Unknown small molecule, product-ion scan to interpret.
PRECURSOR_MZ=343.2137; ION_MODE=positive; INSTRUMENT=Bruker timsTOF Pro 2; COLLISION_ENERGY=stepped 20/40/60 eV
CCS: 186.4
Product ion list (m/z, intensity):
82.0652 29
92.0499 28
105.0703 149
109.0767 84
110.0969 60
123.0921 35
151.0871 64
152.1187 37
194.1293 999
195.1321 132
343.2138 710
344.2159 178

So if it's [M+H]+, the molecule itself is 343.2137 - 1.0073 = 342.2064 Da.
For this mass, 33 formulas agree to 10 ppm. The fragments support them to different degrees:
C16H27FN4O3 -0.9 ppm, 83%
C19H26N4O2 +2.5 ppm, 83%
C9H24F2N10O2 +3.6 ppm, 68%
C12H23FN10O +7.0 ppm, 83%
C16H30N4O2S -7.4 ppm, 83%
Parsimony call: C19H26N4O2 (+2.5 ppm, RDBE 9) beats C16H27FN4O3, which covers the fragments equally but needs more heteroatom kinds.
Assign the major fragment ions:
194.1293 C10H16N3O+, loss of C9H11NO
152.1187 C8H14N3+, loss of C11H13NO2
151.0871 C8H11N2O+, loss of C11H16N2O
123.0921 C7H11N2+, loss of C12H16N2O2
110.0969 C7H12N+, loss of C12H15N3O2
109.0767 C6H9N2+, loss of C13H18N2O2
105.0703 C8H9+, loss of C11H18N4O2
Assign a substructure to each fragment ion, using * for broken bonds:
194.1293 *CN1CCCC(Cc2noc(C)n2)C1
110.0969 *CC1CCCN(C*)C1
105.0703 *Cc1ccccc1C
These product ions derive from Cc1nc(CC2CCCN(CC(=O)NCc3ccccc3C)C2)no1, molecular formula C19H26N4O2.
